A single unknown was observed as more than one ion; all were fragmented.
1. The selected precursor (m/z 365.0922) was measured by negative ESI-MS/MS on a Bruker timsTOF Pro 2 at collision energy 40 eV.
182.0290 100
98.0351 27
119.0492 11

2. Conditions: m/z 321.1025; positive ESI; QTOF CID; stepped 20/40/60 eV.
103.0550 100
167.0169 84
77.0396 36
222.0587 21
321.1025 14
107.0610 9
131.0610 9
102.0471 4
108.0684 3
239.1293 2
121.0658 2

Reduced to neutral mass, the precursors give 320.0940 from 365.0922 as [M+HCOO]-; 320.0952 from 321.1025 as [M+H]+.
Provide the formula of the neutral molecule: C14H16N4O3S
Which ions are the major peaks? from the [M+H]+ precursor, 222.0587 C11H12NO2S+; 167.0169 C8H7O2S+; 107.0610 C6H7N2+; 103.0550 C8H7+; 77.0396 C6H5+
Structure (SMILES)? C=Cc1ccc(S(=O)(=O)N2CC(n3cc(CO)nn3)C2)cc1
